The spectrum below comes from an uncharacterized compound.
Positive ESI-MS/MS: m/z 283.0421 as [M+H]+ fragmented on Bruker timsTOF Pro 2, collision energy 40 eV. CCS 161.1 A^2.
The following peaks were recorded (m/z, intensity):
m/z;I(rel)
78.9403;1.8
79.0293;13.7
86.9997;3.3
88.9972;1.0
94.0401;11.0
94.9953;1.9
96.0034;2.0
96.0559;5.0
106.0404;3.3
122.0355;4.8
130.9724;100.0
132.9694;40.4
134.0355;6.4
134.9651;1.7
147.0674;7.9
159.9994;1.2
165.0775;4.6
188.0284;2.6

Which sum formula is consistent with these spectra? C11H11ClN4OS. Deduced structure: s1c(Cl)ccc1CN(C)C(=O)c1nccnc1N.
